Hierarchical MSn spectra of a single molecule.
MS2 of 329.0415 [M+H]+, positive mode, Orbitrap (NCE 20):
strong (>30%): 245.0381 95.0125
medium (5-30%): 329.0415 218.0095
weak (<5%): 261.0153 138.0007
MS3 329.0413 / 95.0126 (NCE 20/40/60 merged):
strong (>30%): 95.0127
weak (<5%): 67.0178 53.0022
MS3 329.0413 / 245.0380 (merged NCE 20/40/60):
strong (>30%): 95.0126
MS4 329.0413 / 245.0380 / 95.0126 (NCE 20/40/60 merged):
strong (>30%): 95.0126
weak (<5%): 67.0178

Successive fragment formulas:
C16H13N2O2S2+, minus C11H10N2S2 gives C5H3O2+
C16H13N2O2S2+, minus C4H4S gives C12H9N2O2S+, minus C7H6N2S gives C5H3O2+
{"formula": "C16H12N2O2S2", "smiles": "O=C(c1ccco1)N1N=C(c2cccs2)CC1c1cccs1"}
